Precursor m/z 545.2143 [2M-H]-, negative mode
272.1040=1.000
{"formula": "C14H15N3O3", "precursor_ion": "C28H29N6O6-", "instrument": "Bruker timsTOF Pro 2", "collision_energy": "20 eV", "ccs": "260.6"}
